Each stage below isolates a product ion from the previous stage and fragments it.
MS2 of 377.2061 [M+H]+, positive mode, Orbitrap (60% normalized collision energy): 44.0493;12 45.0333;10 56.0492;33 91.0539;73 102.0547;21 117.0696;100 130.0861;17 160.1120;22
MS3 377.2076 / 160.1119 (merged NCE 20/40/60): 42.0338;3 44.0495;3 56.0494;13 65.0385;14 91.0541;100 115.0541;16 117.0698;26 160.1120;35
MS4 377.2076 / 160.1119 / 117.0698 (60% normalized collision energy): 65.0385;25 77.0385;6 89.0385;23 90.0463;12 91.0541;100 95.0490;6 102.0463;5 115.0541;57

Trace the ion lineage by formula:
C20H29N2O5+, minus C9H15NO5 gives C11H14N+, minus C2H5N gives C9H9+
Elemental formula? C20H28N2O5. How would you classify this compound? Amino acids, peptides, and analogues. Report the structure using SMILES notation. CCOC(=O)C(CCc1ccccc1)NC(C)C(=O)N1CCCC1C(=O)O. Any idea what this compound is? enalapril.
